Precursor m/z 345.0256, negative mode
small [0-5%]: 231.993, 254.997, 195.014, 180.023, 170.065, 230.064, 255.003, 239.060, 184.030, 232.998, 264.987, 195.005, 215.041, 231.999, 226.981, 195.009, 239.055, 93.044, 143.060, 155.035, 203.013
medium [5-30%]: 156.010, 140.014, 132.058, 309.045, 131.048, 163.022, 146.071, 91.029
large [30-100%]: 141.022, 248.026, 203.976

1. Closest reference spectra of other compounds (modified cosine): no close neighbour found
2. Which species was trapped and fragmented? [M-H]-
3. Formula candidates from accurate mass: C12H15ClN4O2S2 (+1.1 ppm), C15H8F2N4O2S (-2.1 ppm), C13H15Cl2F3O3 (-6.2 ppm), C12H18Cl2FO4P (+7.2 ppm); 137 CHNOPSFCl formulas within 10 ppm
4. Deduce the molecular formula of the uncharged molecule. C12H15ClN4O2S2
5. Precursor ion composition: C12H14ClN4O2S2-
6. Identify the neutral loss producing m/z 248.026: C4H3NS
7. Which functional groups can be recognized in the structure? sulfonamide, pyridine, thiazole, aryl chloride
8. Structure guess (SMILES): c1(CN(C)S(=O)(=O)c2cnc(NCC)c(Cl)c2)cscn1
9. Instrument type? Bruker timsTOF Pro 2
10. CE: 40 eV
11. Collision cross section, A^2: 189.3
